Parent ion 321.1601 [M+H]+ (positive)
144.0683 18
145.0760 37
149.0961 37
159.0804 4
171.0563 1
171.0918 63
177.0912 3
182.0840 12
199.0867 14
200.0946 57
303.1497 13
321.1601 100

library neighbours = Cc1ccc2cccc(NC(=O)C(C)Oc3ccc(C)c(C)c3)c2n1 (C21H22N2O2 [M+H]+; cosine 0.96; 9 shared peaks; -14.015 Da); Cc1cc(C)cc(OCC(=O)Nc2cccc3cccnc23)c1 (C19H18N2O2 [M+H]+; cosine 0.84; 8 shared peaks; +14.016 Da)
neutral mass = 320.1525
candidate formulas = C11H22FN6O2P (+0.7 ppm), C20H20N2O2 (+1.1 ppm), C12H21F5N2O2 (+1.6 ppm), C8H23F2N6O3P (-2.8 ppm), C17H24ClF3 (+3.0 ppm); 19 CHNOPSFCl formulas within 5 ppm
formula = C20H20N2O2
precursor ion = C20H21N2O2+
fragments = 303.1497 C20H19N2O+; 200.0946 C12H12N2O+; 199.0867 C12H11N2O+; 182.0840 C12H10N2+; 171.0918 C11H11N2+; 149.0961 C10H13O+; 145.0760 C9H9N2+; 144.0683 C9H8N2+
neutral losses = H2O (water) to 303.1497
smiles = Cc1ccc(OC(C)C(=O)Nc2cccc3cccnc23)c(C)c1
instrument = Orbitrap ID-X
collision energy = NCE 20%
